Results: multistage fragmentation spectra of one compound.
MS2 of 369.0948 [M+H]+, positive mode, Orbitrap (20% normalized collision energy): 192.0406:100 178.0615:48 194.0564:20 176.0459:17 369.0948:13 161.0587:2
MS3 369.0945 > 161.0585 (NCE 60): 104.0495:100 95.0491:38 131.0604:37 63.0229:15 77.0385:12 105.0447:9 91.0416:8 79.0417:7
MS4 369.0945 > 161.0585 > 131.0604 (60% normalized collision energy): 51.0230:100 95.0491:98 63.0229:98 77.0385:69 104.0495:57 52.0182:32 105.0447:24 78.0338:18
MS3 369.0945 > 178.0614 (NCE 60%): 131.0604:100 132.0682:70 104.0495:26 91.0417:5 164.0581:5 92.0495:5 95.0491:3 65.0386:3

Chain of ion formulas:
C16H13N6O5+ -(C8H6N3O4)-> C8H7N3O+ -(NO)-> C8H7N2+
C16H13N6O5+ -(C8H5N3O3)-> C8H8N3O2+
1. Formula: C16H12N6O5
2. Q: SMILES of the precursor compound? O=[N+]([O-])c1ccc2nc(COCc3nc4ccc([N+](=O)[O-])cc4[nH]3)[nH]c2c1
